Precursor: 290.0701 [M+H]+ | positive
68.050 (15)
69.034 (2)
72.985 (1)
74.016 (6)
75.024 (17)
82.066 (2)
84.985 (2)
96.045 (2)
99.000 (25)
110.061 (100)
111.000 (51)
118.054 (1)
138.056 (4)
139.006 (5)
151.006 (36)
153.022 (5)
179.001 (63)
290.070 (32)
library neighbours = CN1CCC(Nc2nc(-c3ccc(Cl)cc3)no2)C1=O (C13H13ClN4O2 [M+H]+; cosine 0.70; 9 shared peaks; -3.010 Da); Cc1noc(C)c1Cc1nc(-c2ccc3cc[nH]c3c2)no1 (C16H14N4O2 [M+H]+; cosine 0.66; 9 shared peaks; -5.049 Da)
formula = C14H12ClN3O2
precursor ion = C14H13ClN3O2+
smiles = Cc1noc(C)c1Cc1nc(-c2ccccc2Cl)no1
instrument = Bruker timsTOF Pro 2
collision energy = stepped 20/40/60 eV
ccs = 168.6
